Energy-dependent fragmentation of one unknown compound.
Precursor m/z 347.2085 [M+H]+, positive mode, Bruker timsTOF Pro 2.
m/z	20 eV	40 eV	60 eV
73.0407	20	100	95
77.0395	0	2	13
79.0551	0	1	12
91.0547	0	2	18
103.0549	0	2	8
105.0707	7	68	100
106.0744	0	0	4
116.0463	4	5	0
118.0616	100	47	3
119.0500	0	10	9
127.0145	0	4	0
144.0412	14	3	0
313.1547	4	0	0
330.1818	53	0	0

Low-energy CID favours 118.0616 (C3H8N3O2+), whereas high-energy CID favours 105.0707 (C8H9+).
- Anyone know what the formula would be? C18H26N4O3
- SMILES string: Cc1ccccc1C1(CNC(=O)NC(C(N)=O)C(N)=O)CCCCC1
